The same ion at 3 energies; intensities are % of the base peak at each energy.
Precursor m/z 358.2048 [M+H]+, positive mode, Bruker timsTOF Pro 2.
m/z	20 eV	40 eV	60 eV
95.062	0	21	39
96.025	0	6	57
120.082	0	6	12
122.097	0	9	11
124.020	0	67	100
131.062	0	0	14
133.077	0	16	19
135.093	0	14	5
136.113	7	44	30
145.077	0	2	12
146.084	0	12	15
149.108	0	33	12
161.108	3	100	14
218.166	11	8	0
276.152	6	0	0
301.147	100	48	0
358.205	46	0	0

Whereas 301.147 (C16H18FN4O+) is the most intense fragment under gentle conditions, 124.020 (C6H3FNO+) prevails under harsh ones.
1. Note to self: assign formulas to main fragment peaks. 301.147 C16H18FN4O+; 124.020 C6H3FNO+; 96.025 C5H3FN+
2. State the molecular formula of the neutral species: C19H24FN5O
3. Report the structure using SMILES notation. Cn1nccc1C1C(CNC(=O)c2ccncc2F)CCCN1C1CC1
